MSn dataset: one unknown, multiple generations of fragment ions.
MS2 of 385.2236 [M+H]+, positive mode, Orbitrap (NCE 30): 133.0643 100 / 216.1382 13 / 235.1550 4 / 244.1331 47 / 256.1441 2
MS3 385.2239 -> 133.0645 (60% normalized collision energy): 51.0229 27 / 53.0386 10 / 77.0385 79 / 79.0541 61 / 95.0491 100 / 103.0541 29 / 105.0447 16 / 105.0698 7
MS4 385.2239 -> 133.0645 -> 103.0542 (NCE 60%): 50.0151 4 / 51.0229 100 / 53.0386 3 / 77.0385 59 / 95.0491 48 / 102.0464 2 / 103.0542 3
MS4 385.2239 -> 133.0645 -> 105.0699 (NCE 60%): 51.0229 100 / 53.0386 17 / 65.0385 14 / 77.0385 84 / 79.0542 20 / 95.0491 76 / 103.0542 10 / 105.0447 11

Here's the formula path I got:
C21H29N4O3+ -(C12H20N4O2)-> C9H9O+ -(CH2O)-> C8H7+
C21H29N4O3+ -(C12H20N4O2)-> C9H9O+ -(CO)-> C8H9+
formula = C21H28N4O3
smiles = COCCn1ccc(NC(=O)C2CCCN(C(=O)c3cc(C)cc(C)c3)C2)n1
